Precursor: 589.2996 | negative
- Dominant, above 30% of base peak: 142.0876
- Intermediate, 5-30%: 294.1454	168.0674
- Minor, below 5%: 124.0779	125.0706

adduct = [2M-H]-
formula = C14H21N3O4
smiles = CC(C)c1cc(NC(=O)NC2CCC(C(=O)O)CC2)no1
instrument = Bruker timsTOF Pro 2
collision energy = 40 eV
ccs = 254.6
